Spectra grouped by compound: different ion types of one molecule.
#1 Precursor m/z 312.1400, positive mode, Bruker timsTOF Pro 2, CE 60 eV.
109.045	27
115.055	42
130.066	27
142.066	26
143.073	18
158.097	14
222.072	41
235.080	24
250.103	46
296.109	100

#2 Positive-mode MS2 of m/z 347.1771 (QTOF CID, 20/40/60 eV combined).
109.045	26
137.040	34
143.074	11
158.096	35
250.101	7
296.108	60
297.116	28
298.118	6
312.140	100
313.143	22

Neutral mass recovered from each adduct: 329.1433 from 312.1400 as [M+H-H2O]+, 329.1433 from 347.1771 as [M+NH4]+.
formula: C19H20FNO3
fragments: from the [M+H-H2O]+ precursor, 296.109 C18H15FNO2+; 250.103 C17H13FN+; 235.080 C16H10FN+; 115.055 C9H7+; 109.045 C7H6F+
name: 2-(2-{[4-fluoro-2,6-bis(hydroxymethyl)phenoxy]methyl}phenyl)-2-methylpropanenitrile
smiles: CC(C)(C#N)c1ccccc1COc1c(CO)cc(F)cc1CO
